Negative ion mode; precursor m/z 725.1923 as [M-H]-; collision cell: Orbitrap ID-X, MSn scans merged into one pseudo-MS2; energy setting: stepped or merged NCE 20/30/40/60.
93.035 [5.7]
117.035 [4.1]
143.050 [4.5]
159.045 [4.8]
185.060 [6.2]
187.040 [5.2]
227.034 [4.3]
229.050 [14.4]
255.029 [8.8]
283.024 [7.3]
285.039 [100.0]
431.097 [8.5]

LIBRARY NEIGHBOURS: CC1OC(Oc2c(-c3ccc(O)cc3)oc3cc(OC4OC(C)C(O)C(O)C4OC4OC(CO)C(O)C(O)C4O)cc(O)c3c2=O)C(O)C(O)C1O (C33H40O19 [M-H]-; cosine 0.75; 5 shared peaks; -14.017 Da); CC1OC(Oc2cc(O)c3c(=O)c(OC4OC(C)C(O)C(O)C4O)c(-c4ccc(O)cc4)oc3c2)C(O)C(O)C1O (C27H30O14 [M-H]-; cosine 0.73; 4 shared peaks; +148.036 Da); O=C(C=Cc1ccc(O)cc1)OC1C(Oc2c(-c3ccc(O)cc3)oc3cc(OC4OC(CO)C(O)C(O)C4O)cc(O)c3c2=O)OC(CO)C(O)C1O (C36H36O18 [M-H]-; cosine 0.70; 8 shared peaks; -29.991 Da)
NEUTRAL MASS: 726.2007
FORMULA: C32H38O19
CLASS: Flavonoids / Flavonoid glycosides
SMILES: CC1OC(Oc2cc(O)c3c(=O)c(OC4OC(CO)C(OC5OC(CO)C(O)C(O)C5O)C4O)c(-c4ccc(O)cc4)oc3c2)C(O)C(O)C1O
